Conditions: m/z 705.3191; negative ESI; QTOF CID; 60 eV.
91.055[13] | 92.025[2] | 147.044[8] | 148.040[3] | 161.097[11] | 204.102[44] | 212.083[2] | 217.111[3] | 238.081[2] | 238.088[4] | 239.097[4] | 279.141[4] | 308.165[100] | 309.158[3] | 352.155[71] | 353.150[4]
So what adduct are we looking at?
[2M-H]-
neutral_monoisotopic_mass:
353.1627
What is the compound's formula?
C21H23NO4
Candidate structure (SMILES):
O=C(NC(Cc1ccccc1)C(=O)O)c1cccc(OC2CCCC2)c1
